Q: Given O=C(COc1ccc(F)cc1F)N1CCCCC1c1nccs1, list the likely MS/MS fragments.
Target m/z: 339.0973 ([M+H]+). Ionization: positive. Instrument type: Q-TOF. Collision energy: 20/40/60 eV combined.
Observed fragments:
[339.0981=100 143.0307=34 84.0813=19 152.0531=19 240.0835=17 115.0358=14 113.0206=11 86.0064=11 138.0375=11 254.0992=9 123.0152=9 95.0296=9 97.0891=8 70.0657=8 124.0217=7 99.0140=7]
CCS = 171.5
